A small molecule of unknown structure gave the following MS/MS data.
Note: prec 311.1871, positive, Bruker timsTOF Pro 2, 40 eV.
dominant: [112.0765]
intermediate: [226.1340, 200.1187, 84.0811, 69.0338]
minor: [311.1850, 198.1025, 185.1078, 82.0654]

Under [M+H]+, neutral M equals 311.1871 - 1.0073 = 310.1798 Da.
Within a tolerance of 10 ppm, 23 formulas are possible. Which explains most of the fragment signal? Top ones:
C18H22N4O +1.5 ppm, 100%
C8H20F2N10O +2.8 ppm, 100%
C10H26N6O3S +3.6 ppm, 100%
Fragment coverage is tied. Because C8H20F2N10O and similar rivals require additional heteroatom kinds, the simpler C18H22N4O is chosen (+1.5 ppm; RDBE 10).
Product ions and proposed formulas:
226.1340 C14H16N3+, loss of C4H7NO
200.1187 C12H14N3+, loss of C6H9NO
112.0765 C6H10NO+, loss of C12H13N3
84.0811 C5H10N+, loss of C13H13N3O
69.0338 C4H5O+, loss of C14H18N4
Identified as CN(CCN1CCCC1=O)c1ccnc(Cc2ccccc2)n1 (molecular formula C18H22N4O).
